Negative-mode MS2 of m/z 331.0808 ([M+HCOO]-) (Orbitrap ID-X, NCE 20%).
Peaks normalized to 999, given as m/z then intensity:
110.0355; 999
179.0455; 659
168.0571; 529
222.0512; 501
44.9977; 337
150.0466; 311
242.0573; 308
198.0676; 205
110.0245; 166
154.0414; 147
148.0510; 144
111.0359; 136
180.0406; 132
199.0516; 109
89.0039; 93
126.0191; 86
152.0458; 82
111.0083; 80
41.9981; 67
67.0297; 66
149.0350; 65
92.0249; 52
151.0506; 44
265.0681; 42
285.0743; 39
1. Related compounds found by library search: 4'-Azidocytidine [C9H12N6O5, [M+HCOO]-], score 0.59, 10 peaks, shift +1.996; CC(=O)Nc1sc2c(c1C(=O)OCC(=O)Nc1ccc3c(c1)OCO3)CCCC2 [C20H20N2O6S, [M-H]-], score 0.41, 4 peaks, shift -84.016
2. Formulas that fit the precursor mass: C9H11FN6O4 (+0.1 ppm), C9H17ClF2N4S (-1.6 ppm), C10H12F2N6S (+4.8 ppm); 23 CHNOPSFCl formulas within 5 ppm
3. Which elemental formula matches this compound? C9H11FN6O4
4. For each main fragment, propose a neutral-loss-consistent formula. 242.0573 C9H9FN3O4-, 222.0512 C9H8N3O4-, 198.0676 C8H9FN3O2-, 150.0466 C7H5FN3-, 110.0355 C4H4N3O-
5. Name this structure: Azvudine
6. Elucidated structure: [N-]=[N+]=NC1(CO)OC(n2ccc(N)nc2=O)C(F)C1O
